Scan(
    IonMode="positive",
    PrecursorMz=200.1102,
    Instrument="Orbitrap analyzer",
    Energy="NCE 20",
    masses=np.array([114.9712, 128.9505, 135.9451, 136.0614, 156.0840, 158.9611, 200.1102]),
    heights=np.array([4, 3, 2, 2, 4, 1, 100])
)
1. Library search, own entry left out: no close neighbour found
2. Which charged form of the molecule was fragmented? [M+H]+
3. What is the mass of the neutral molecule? 199.1031
4. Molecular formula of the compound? C10H17NOS
5. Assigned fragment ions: 156.0840 C8H14NS+
6. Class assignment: Organoheterocyclic compounds / Azaspirodecane derivatives
7. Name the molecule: Cevimeline
8. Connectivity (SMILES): CC1OC2(CS1)CN1CCC2CC1
